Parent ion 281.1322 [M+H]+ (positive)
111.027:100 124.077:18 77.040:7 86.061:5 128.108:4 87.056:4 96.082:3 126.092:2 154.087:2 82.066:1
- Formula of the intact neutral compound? C14H20N2O2S
- Fragment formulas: 128.108 C7H14NO+, 124.077 C7H10NO+, 111.027 C6H7S+, 87.056 C3H7N2O+, 86.061 C4H8NO+, 77.040 C6H5+
- Connectivity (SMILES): CC(NC(=O)N1CCOCC1C1CC1)c1cccs1
- MS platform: Bruker timsTOF Pro 2
- Energy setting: 40 eV
- Collision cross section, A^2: 162.9
